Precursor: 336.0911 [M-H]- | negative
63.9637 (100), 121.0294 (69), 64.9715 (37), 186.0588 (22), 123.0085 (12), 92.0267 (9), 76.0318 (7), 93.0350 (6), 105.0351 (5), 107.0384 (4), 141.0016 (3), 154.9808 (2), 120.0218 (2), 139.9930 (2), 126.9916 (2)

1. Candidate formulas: C16H19NO5S (-0.1 ppm), C11H20ClN5O3S (+2.5 ppm), C8H19Cl2F2N7O (-3.7 ppm), C17H21ClNO2P (-4.4 ppm), C14H13F6N3 (-8.9 ppm); 73 CHNOPSFCl formulas within 10 ppm
2. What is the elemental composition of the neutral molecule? C16H19NO5S
3. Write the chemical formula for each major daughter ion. 186.0588 C8H12NO2S-, 121.0294 C7H5O2-, 92.0267 C6H4O-, 64.9715 HO2S-, 63.9637 O2S-
4. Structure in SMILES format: COc1ccc(C(=O)O)cc1S(=O)(=O)N1CC2CC=CCC2C1
5. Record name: 3-[(3aR,7aS)-2,3,3a,4,7,7a-hexahydro-1H-isoindole-2-sulfonyl]-4-methoxybenzoic acid
6. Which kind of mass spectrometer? Bruker timsTOF Pro 2
7. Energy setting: 60 eV
8. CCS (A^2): 180.5
